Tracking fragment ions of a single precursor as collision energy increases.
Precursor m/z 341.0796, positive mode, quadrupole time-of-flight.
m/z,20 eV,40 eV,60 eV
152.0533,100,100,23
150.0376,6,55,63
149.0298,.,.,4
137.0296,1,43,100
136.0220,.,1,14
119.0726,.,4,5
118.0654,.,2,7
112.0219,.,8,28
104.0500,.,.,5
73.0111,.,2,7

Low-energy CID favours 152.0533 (C8H10NS+), whereas high-energy CID favours 137.0296 (C7H7NS+).
1. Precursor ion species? [M+H]+
2. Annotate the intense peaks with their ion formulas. 152.0533 C8H10NS+; 150.0376 C8H8NS+; 137.0296 C7H7NS+; 136.0220 C7H6NS+; 112.0219 C5H6NS+
3. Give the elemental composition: C15H17FN2O2S2
4. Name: N-[cyclopropyl(5-methyl-1,3-thiazol-2-yl)methyl]-2-fluoro-6-methylbenzene-1-sulfonamide
5. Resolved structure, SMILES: Cc1cnc(C(NS(=O)(=O)c2c(C)cccc2F)C2CC2)s1
